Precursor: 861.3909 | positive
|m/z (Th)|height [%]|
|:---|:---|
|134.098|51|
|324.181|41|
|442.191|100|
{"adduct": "[2M+Na]+", "formula": "C20H29N5O3S", "smiles": "Cc1cc(NC(=O)CN(C)Cc2ccccc2N(C)C)n(C2CCS(=O)(=O)C2)n1", "instrument": "Bruker timsTOF Pro 2", "collision_energy": "60 eV", "ccs": "287.9"}
